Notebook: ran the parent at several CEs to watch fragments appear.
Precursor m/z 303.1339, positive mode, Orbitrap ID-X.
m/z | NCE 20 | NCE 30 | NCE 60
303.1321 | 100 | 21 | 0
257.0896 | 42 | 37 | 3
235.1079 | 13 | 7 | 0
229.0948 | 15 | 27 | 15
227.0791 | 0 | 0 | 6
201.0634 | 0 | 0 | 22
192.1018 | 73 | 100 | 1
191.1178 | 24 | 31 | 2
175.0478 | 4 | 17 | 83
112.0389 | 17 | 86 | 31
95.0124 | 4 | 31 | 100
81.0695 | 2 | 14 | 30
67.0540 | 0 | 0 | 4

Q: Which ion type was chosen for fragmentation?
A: [M+H]+
Q: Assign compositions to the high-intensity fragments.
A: 235.1079 C12H15N2O3+, 192.1018 C11H14NO2+, 191.1178 C11H15N2O+, 112.0389 C5H6NO2+, 95.0124 C5H3O2+, 81.0695 C6H9+
Q: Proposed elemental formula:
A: C16H18N2O4
Q: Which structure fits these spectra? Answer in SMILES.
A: O=C(NC1CCCCC1NC(=O)c1ccco1)c1ccco1
